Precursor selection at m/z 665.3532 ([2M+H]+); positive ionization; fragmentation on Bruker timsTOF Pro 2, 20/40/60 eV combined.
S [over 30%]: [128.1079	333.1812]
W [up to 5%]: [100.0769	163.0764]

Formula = C18H24N2O4
Fragments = 333.1812 C18H25N2O4+; 163.0764 C10H11O2+; 128.1079 C7H14NO+; 100.0769 C5H10NO+
Diagnostic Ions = 100.0769 = methylene-morpholinium
Groups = ester, urea, benzene ring, morpholine
Smiles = CCOC(=O)c1ccc(CNC(=O)N2CCOC3(CCC3)C2)cc1
Name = ethyl 4-[({5-oxa-8-azaspiro[3.5]nonane-8-carbonyl}amino)methyl]benzoate
